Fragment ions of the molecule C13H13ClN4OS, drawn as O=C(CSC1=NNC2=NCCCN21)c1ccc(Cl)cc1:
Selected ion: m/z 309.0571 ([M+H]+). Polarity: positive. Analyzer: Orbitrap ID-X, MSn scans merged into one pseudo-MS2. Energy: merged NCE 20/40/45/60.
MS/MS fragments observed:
55.0290 (16) (C2H3N2+)
71.9901 (13) (C2H2NS+)
96.0555 (18) (C4H6N3+)
127.0322 (22)
145.0428 (22)
155.0384 (13) (C5H7N4S+)
156.0462 (80) (C5H8N4S+)
309.0569 (100) (C13H14ClN4OS+)
